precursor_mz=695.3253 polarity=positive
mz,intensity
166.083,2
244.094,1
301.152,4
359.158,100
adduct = [2M+Na]+
neutral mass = 336.1685
formula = C17H24N2O5
smiles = CCCN(CC(=O)O)C1CCN(c2cc(OC)cc(OC)c2)C1=O
instrument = Bruker timsTOF Pro 2
collision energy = 20/40/60 eV combined
ccs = 251.2
